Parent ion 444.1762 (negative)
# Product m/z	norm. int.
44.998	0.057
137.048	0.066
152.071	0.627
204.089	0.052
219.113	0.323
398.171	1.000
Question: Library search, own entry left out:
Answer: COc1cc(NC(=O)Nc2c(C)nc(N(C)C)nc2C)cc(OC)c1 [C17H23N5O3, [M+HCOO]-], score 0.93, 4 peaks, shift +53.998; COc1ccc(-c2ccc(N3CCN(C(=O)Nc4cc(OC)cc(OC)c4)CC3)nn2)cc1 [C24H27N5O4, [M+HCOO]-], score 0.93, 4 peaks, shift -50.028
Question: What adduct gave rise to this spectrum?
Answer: [M+HCOO]-
Question: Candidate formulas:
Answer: C15H30ClN3O7 (+1.9 ppm), C21H25N3O5 (-3.6 ppm), C20H31FNO2PS (-4.3 ppm); 49 CHNOPSFCl formulas within 5 ppm
Question: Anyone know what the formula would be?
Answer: C21H25N3O5
Question: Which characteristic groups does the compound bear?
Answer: lactam; methoxy; urea; benzene ring
Question: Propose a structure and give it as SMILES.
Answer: COc1cccc(NC(=O)Nc2ccc3c(c2)N(C)C(=O)C(C)(C)CO3)c1OC
Question: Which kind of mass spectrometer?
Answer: Orbitrap ID-X
Question: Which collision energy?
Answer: 15% (normalized)
